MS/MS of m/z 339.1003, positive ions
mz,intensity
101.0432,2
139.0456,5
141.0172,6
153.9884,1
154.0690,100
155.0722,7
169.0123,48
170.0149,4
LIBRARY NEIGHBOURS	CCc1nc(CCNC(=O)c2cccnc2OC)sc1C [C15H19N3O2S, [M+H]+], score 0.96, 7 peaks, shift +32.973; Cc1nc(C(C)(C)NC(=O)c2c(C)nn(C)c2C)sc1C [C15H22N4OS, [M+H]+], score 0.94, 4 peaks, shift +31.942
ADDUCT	[M+H]+
FORMULA	C16H19FN2OS2
FRAGMENTS	169.0123 C8H6FOS+, 154.0690 C8H12NS+, 141.0172 C7H6FS+, 139.0456 C7H9NS+
RDBE	8
NAME	N-[2-(4-ethyl-5-methyl-1,3-thiazol-2-yl)ethyl]-2-fluoro-6-(methylsulfanyl)benzamide
SMILES	S(C)c1cccc(F)c1C(=O)NCCc1nc(CC)c(C)s1
INSTRUMENT	Bruker timsTOF Pro 2
COLLISION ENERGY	40 eV
CCS	176.4
